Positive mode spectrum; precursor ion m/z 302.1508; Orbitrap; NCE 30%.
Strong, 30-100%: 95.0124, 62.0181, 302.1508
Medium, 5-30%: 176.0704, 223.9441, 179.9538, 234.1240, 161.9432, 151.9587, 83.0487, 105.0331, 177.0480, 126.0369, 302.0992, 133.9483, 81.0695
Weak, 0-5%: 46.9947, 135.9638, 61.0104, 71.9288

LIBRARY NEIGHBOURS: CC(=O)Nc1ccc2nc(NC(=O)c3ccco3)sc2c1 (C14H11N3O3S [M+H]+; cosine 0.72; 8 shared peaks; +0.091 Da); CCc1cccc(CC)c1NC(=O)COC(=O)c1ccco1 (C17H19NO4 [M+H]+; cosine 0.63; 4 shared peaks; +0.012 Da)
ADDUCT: [M+H]+
NEUTRAL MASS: 301.1426
FORMULA: C16H19N3O3
